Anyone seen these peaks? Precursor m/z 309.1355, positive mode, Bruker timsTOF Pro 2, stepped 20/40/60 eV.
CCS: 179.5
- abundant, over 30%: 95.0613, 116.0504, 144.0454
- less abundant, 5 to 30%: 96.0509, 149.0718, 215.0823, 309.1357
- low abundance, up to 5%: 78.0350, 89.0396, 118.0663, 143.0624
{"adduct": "[M+H]+", "neutral_mass": "308.1273", "fragments": "215.0823 C12H11N2O2+, 149.0718 C8H9N2O+, 144.0454 C9H6NO+, 116.0504 C8H6N+, 95.0613 C5H7N2+", "formula": "C17H16N4O2", "groups": "amide; benzene ring; pyridine; indole", "smiles": "O=C(CCNC(=O)c1ccc2[nH]ccc2c1)Nc1ccncc1"}
